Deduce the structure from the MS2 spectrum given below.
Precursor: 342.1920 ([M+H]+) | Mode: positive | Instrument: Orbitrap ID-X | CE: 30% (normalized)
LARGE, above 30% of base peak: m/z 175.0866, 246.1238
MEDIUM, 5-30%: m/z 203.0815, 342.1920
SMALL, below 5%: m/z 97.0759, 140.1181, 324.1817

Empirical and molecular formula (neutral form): C18H23N5O2. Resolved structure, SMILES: Cc1cc(C)n(CCNC(=O)CN2CCN(c3ccccc3)C2=O)n1.
